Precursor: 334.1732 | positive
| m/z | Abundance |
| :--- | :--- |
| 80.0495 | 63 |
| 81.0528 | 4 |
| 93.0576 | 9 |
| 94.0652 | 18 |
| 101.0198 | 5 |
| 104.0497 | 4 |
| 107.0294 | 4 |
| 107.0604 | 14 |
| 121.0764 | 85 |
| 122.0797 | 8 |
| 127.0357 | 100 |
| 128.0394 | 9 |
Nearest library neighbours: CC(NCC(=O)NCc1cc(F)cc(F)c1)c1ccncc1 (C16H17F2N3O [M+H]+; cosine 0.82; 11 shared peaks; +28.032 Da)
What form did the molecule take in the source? [M+H]+
Formula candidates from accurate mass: C18H21F2N3O (+2.0 ppm), C17H26ClF2NO (-3.5 ppm), C17H29Cl2NO (+9.9 ppm); 33 CHNOPSFCl formulas within 10 ppm
Which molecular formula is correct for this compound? C18H21F2N3O
Precursor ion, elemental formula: C18H22F2N3O+
Tentative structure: CC(C)C(NC(=O)N(C)Cc1ccncc1)c1ccc(F)cc1F
MS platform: Bruker timsTOF Pro 2
Energy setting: 60 eV
Collision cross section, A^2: 180.7
